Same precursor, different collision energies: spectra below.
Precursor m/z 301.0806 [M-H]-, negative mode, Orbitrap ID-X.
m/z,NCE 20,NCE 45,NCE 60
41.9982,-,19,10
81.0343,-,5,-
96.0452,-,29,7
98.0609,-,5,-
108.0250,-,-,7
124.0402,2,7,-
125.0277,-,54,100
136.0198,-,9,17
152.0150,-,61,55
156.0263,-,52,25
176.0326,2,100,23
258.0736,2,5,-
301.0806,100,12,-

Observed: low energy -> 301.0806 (C13H12F3N2O3-) base peak; high energy -> 125.0277 (C6H4FNO-) base peak.
1. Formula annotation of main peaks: 176.0326 C7H5F3NO-; 156.0263 C7H4F2NO-; 152.0150 C7H3FNO2-; 125.0277 C6H4FNO-; 96.0452 C5H6NO-; 41.9982 CNO-
2. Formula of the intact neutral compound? C13H13F3N2O3
3. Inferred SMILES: O=C1CCCC(C(=O)Nc2ccc(OC(F)F)c(F)c2)N1
